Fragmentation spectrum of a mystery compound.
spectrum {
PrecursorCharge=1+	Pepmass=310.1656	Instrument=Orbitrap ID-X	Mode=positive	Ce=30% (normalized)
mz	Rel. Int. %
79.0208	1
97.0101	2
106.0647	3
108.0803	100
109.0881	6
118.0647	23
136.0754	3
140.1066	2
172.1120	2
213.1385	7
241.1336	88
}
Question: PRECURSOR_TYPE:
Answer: [M+H]+
Question: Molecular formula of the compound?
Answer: C17H19N5O
Question: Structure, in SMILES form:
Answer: Cc1ccc(C)n1CC(=O)Nc1ccc(Cn2cncn2)cc1
